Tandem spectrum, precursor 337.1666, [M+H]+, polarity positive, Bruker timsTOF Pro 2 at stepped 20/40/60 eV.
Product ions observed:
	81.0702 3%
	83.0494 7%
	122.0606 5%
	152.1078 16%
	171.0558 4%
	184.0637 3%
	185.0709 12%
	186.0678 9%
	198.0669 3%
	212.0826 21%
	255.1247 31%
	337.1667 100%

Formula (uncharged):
C19H20N4O2
Structure, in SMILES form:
CC1CC1C(=O)N1CCN(c2ncnc3c2oc2ccccc23)CC1
